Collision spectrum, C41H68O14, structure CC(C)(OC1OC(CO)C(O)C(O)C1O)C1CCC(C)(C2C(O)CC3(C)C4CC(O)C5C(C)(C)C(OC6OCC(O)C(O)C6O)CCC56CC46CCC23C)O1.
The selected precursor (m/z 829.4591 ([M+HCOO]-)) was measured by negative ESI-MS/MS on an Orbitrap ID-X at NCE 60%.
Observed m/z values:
Big peaks [30-100%] | 59.0133 / 71.0132 / 85.0289 / 89.0238 / 101.0238 / 113.0238
Mid-size peaks [5-30%] | 55.0184 / 73.0289 / 83.0132 / 87.0445 / 95.0132 / 99.0082 / 119.0343
Small peaks [0-5%] | 57.0339 / 87.0081 / 161.0455
